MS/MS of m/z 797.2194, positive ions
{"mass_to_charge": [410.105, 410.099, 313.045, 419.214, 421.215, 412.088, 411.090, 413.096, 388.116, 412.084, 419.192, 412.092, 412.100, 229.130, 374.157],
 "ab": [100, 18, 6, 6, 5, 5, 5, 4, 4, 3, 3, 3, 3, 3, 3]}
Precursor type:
[2M+Na]+
Anyone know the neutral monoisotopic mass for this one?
387.1140
From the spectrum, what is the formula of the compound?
C20H21NO5S
Instrument:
Bruker timsTOF Pro 2
Which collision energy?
40 eV
CCS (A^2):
277.1
